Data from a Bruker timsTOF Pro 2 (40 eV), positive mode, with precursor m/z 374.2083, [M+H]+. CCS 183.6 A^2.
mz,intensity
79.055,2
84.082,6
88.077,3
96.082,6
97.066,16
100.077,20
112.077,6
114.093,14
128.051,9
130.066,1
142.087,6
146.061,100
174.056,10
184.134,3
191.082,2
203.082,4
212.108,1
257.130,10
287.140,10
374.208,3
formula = C20H27N3O4
smiles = O1CCN(C(CNC(=O)CC2C(=O)Nc3ccccc32)C2CCOC2)CC1
